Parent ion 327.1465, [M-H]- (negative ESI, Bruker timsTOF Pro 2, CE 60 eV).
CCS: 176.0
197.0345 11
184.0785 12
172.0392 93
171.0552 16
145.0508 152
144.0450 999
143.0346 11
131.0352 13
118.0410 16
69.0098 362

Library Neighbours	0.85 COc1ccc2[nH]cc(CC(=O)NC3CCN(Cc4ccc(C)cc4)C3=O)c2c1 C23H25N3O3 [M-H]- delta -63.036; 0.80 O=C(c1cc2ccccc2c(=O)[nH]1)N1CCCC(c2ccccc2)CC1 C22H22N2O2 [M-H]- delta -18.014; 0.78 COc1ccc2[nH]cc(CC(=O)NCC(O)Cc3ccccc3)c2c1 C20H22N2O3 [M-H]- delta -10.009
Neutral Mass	328.1535
Formula	C17H20N4O3
Fragments	172.0392 C10H6NO2-, 144.0450 C9H6NO-, 69.0098 C2HN2O-
Groups	amide; methoxy; benzene ring; indole
Smiles	COc1ccc2[nH]cc(CC(=O)NC(c3ncon3)C(C)C)c2c1
Name	2-(5-methoxy-1H-indol-3-yl)-N-[2-methyl-1-(1,2,4-oxadiazol-3-yl)propyl]acetamide
